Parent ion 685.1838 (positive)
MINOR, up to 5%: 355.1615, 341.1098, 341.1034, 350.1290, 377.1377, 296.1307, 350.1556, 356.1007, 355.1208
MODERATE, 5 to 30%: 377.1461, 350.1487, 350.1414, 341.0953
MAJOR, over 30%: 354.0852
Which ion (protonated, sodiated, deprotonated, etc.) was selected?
[2M+Na]+
Which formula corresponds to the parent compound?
C16H14FN3O4
Formula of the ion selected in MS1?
C32H28F2N6NaO8+
MS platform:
Bruker timsTOF Pro 2
Which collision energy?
20 eV
CCS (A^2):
255.3
